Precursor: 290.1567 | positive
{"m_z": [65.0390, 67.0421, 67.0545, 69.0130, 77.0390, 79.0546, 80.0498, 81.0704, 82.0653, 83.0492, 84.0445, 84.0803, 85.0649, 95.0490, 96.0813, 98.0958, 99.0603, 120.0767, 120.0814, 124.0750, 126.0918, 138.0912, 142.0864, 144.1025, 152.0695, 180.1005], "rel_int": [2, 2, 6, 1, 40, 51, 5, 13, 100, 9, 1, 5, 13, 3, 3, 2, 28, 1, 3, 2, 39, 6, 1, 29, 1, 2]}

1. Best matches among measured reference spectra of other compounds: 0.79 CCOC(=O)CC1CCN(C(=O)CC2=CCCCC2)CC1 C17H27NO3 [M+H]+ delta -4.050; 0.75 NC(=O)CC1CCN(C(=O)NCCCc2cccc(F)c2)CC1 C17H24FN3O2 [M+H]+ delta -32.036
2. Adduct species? [M+H]+
3. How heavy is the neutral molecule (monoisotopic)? 289.1489
4. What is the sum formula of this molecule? C14H21F2NO3
5. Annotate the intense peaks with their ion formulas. 144.1025 C7H14NO2+, 126.0918 C7H12NO+, 99.0603 C6H8F+, 85.0649 C5H9O+, 82.0653 C5H8N+, 81.0704 C6H9+, 79.0546 C6H7+, 77.0390 C6H5+
6. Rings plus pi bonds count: 4
7. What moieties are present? carboxylic acid, amide, piperidine
8. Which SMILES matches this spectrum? O=C(O)CC1CCN(C(=O)C2CCC(F)(F)CC2)CC1
9. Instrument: Bruker timsTOF Pro 2
10. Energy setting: 60 eV
11. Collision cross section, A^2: 167.6
